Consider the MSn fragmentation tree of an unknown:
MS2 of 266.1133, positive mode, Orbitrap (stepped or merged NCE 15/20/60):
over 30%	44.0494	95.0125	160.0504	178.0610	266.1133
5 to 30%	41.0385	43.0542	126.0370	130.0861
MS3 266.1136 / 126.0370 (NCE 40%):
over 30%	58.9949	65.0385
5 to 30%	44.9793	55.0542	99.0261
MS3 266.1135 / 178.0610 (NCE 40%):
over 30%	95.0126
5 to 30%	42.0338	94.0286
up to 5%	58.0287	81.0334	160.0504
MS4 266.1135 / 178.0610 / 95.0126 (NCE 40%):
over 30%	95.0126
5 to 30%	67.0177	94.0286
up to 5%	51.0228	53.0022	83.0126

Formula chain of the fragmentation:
C12H16N3O4+, minus C4H8O2 gives C8H8N3O2+, minus C3H5N3 gives C5H3O2+
Q: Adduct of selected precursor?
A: [M+H]+
Q: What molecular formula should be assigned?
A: C12H15N3O4
Q: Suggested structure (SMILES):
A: CCCOCC(=O)NCc1noc(-c2ccco2)n1
